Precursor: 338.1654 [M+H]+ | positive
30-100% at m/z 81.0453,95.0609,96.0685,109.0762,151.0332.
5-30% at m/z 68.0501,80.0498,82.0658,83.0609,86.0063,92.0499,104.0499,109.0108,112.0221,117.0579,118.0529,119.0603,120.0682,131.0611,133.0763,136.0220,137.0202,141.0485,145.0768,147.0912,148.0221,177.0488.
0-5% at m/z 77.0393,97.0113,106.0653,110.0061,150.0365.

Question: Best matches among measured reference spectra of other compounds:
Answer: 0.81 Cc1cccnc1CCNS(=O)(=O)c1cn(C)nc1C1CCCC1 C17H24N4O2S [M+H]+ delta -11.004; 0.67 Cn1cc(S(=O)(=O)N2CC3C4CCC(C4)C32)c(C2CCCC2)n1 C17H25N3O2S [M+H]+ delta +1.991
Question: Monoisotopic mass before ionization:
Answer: 337.1572
Question: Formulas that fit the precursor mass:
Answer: C15H23N5O2S (+2.6 ppm), C8H23F3N7O2P (-6.4 ppm), C14H27NO6S (+6.6 ppm); 39 CHNOPSFCl formulas within 10 ppm
Question: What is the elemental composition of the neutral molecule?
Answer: C15H23N5O2S
Question: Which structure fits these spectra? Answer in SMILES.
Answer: Cn1cnc(CCNS(=O)(=O)c2cn(C)nc2C2CCCC2)c1
Question: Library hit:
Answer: 3-cyclopentyl-1-methyl-N-[2-(1-methyl-1H-imidazol-4-yl)ethyl]-1H-pyrazole-4-sulfonamide
Question: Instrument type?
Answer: Bruker timsTOF Pro 2
Question: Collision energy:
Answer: 60 eV
Question: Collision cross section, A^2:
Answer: 184.4
